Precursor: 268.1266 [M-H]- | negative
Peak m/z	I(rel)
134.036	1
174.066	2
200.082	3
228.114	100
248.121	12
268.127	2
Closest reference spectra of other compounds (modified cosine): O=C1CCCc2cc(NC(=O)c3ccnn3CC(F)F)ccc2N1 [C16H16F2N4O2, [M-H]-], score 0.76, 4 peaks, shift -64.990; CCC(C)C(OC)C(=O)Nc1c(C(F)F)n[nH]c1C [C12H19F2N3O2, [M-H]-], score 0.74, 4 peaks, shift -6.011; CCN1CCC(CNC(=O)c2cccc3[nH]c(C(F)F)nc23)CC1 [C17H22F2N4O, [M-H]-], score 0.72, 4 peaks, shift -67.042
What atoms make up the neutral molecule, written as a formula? C13H17F2N3O
Which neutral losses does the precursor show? FH (hydrogen fluoride) to 248.121
Tentative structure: C12CCCCC1C2C(=O)Nc1c(C(F)F)n[nH]c1C
Compound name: N-[3-(difluoromethyl)-5-methyl-1H-pyrazol-4-yl]bicyclo[4.1.0]heptane-7-carboxamide
Instrument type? Bruker timsTOF Pro 2
Collision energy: 20 eV
CCS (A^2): 172.1
